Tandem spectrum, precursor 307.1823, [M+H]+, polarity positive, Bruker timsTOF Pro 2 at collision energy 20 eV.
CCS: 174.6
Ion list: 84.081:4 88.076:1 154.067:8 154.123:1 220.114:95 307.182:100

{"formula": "C17H23FN2O2", "smiles": "O=C(Cc1ccc(F)cc1)NC1CCCC1N1CCC(O)C1", "name": "2-(4-fluorophenyl)-N-[(1R,2S)-2-(3-hydroxypyrrolidin-1-yl)cyclopentyl]acetamide"}
